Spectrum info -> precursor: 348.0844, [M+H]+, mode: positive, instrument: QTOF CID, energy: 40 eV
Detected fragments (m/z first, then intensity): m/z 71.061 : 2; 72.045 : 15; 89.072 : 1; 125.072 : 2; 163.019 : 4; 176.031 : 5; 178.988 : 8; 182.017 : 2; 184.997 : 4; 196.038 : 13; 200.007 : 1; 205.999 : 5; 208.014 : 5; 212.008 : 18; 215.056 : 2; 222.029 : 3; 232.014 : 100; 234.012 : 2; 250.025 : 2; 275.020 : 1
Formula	C13H13ClF3N5O
Smiles	CN(C)C(=O)NCc1cn(-c2cc(C(F)(F)F)ccc2Cl)nn1
